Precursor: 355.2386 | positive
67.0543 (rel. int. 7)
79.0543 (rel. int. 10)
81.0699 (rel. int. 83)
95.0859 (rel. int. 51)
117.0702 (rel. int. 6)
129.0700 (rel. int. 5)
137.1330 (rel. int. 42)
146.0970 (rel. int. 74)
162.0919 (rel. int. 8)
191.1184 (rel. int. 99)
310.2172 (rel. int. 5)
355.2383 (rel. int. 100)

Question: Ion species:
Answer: [M+H]+
Question: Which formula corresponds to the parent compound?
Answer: C22H30N2O2
Question: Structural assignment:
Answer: NC(=O)C1(c2ccccc2)CCN(C(=O)C2CCCC3CCCCC32)C1
Question: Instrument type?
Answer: Bruker timsTOF Pro 2
Question: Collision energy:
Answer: stepped 20/40/60 eV
Question: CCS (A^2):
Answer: 189.3
